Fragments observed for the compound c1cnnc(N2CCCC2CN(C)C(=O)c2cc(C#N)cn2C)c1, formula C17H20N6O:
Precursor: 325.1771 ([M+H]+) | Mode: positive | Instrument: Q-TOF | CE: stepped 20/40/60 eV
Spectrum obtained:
mz 78.0343 intensity 6 <C5H4N+> | mz 81.0452 intensity 8 <C4H5N2+> | mz 96.0562 intensity 2 <C4H6N3+> | mz 105.0451 intensity 10 <C6H5N2+> | mz 108.0560 intensity 51 <C5H6N3+> | mz 120.0566 intensity 6 <C6H6N3+> | mz 133.0401 intensity 40 <C7H5N2O+> | mz 134.0718 intensity 7 <C7H8N3+> | mz 160.0874 intensity 3 <C9H10N3+> | mz 162.1029 intensity 52 <C9H12N3+> | mz 191.1295 intensity 4 <C10H15N4+> | mz 216.1137 intensity 7 <C12H14N3O+> | mz 219.1248 intensity 7 <C11H15N4O+> | mz 325.1779 intensity 100 <C17H21N6O+>
CCS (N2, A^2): 182.1
